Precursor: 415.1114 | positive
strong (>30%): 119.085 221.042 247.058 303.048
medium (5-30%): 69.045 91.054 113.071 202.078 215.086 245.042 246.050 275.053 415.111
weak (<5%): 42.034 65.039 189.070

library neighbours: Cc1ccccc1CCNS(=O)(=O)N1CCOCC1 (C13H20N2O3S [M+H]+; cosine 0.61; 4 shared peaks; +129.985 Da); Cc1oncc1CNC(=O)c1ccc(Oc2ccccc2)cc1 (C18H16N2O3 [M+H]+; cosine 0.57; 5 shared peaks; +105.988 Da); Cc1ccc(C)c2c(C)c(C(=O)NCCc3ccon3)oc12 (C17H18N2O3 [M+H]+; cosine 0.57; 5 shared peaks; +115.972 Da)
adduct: [M+H]+
formula: C24H18N2O3S
fragments: 42.034 C2H4N+
name: LTURM34
smiles: O=c1nc(N2CCOCC2)oc2c(-c3cccc4c3sc3ccccc34)cccc12
instrument: Orbitrap ID-X, MSn scans merged into one pseudo-MS2
collision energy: NCE 20/40/60 merged
